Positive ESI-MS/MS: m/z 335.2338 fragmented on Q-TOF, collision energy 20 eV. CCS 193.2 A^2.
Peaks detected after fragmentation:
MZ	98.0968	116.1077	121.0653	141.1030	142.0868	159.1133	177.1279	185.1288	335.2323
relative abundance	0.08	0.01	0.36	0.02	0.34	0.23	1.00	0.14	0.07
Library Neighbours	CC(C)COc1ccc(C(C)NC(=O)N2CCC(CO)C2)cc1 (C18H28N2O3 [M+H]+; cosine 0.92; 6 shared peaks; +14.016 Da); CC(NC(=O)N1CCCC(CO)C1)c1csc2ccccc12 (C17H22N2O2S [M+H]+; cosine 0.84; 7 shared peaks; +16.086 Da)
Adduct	[M+H]+
Formula	C19H30N2O3
Smiles	CC(C)COc1ccc(C(C)NC(=O)N2CCC(C(C)O)C2)cc1
